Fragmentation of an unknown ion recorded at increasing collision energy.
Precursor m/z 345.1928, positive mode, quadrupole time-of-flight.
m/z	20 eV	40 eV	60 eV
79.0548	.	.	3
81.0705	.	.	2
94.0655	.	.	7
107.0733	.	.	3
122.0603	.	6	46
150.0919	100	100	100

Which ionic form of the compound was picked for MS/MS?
[M+H]+
Molecular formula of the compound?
C18H24N4O3
SMILES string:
CCn1c(C)cc(C(=O)N2CC3COCC3(c3nnc(C)o3)C2)c1C
